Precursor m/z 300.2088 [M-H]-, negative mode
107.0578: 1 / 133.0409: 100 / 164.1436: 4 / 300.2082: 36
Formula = C18H27N3O
Smiles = Cc1ccc(NC(=O)N2CCC(C)C3(CCCCC3)C2)cn1
Instrument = Bruker timsTOF Pro 2
Collision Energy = 40 eV
Ccs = 180.6
